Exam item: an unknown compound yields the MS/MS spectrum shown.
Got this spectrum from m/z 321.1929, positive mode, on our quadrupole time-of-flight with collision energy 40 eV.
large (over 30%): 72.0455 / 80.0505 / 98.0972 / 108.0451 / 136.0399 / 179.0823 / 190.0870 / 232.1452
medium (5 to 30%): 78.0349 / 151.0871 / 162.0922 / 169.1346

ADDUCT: [M+H]+
NEUTRAL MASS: 320.1848
PRECURSOR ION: C16H25N4O3+
FRAGMENTS: 179.0823 C9H11N2O2+, 136.0399 C7H6NO2+, 108.0451 C6H6NO+, 80.0505 C5H6N+, 72.0455 C3H6NO+
FORMULA: C16H24N4O3
RDBE: 7
GROUPS: amide; urea; pyridine; piperazine
SMILES: CN(C)C(=O)N1CCN(C(=O)c2ccn(C)c(=O)c2)C(C)(C)C1
NAME: N,N,3,3-tetramethyl-4-(1-methyl-2-oxo-1,2-dihydropyridine-4-carbonyl)piperazine-1-carboxamide
